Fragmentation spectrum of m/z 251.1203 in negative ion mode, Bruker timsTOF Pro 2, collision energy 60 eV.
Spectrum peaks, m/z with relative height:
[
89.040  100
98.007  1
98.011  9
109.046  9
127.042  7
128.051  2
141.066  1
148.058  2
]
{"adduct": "[M-H]-", "neutral_mass": "252.1274", "formula": "C13H17FN2O2", "fragments": "109.046 C7H6F-, 98.011 C3H2N2O2-, 89.040 C7H5-", "smiles": "Cc1cc(F)cc(C(=O)NC(C(N)=O)C(C)C)c1"}
